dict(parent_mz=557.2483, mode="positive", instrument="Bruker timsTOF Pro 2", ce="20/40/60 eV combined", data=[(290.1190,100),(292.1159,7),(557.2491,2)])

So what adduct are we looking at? [2M+Na]+
Mass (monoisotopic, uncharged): 267.1293
Chemical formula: C14H21NO2S
MS2 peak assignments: 290.1190 C14H21NNaO2S+
